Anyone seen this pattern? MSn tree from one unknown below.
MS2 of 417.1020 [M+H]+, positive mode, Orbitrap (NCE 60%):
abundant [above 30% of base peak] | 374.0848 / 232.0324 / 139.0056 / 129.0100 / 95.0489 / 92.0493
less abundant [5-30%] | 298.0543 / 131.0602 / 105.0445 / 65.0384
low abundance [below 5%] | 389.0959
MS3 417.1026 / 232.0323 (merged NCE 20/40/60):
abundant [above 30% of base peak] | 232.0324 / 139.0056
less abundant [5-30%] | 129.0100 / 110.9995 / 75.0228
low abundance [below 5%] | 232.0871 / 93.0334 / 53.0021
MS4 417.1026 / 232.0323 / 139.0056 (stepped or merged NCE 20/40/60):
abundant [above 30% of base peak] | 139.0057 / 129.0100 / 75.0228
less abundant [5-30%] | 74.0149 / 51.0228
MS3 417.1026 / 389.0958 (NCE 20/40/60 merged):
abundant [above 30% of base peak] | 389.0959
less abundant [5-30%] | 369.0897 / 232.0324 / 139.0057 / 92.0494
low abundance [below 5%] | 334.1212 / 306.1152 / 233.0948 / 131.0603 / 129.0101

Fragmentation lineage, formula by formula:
C22H15ClFN6+, minus N2 gives C22H15ClFN4+
{"formula": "C22H14ClFN6", "smiles": "Fc1ccccc1-c1c(-c2nnnn2-c2ccccc2)cnn1-c1cccc(Cl)c1"}
